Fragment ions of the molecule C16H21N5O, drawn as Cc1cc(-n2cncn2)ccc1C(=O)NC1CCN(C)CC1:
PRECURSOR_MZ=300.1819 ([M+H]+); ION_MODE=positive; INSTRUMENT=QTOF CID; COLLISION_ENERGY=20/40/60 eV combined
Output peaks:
77.0387 (5) (C6H5+)
78.0343 (3) (C5H4N+)
98.0966 (11) (C6H12N+)
104.0495 (19) (C7H6N+)
131.0612 (5)
132.0448 (16) (C8H6NO+)
158.0720 (7) (C9H8N3+)
159.0558 (9)
186.0668 (100) (C10H8N3O+)
300.1824 (88) (C16H22N5O+)
CCS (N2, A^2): 178.4
